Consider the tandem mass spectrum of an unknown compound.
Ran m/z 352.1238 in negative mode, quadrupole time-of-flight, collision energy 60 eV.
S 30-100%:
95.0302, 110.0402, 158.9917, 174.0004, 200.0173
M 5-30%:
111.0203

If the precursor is [M-H]-, then M = 352.1238 + 1.0073 = 353.1311 Da.
formula_candidates=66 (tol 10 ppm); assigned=C15H20FN5O2S; error=-3.1 ppm; rdbe=8
Sub-formulas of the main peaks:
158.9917 C6H4FO2S-, loss of C9H15N5
95.0302 C6H4F-, loss of C9H15N5O2S
Cleavage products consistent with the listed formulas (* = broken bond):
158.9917 *S(=O)(=O)c1ccc(F)cc1
95.0302 *c1ccc(F)cc1
Everything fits C1CC(NS(=O)(=O)c2ccc(F)cc2)CCN1Cc1cn(C)nn1, a C15H20FN5O2S molecule.
